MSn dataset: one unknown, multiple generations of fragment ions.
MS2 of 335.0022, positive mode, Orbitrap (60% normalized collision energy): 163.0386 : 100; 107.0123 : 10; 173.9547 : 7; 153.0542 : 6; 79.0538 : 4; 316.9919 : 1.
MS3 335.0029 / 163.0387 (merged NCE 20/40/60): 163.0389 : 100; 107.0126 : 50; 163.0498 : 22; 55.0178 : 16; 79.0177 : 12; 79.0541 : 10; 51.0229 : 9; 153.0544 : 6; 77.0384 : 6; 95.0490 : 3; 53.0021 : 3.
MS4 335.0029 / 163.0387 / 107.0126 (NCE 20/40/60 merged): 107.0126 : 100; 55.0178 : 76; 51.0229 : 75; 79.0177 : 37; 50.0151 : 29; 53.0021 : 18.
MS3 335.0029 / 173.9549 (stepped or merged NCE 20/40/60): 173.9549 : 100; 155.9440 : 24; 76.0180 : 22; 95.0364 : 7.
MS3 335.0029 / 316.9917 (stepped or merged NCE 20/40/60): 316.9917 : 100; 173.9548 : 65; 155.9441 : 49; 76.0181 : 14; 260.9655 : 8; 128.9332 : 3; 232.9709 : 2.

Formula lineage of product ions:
C14H12BrN2O3+, minus C5H5BrN2 gives C9H7O3+, minus C3H4O gives C6H3O2+
C14H12BrN2O3+, minus H2O gives C14H10BrN2O2+
Adduct	[M+H]+
Formula	C14H11BrN2O3
Smiles	O=C(Nc1ccc(Br)cn1)c1ccc2c(c1)OCCO2
